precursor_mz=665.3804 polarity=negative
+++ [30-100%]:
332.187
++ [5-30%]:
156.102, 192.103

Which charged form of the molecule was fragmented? [2M-H]-. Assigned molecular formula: C19H27NO4. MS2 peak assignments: 332.187 C19H26NO4-, 192.103 C11H14NO2-, 156.102 C8H14NO2-. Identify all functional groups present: carboxylic acid; amide; benzene ring. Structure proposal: C(c1cccc(C)c1)C(CNC(=O)CCC1CCOCC1)C(=O)O. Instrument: Bruker timsTOF Pro 2. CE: 40 eV. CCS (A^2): 262.6.
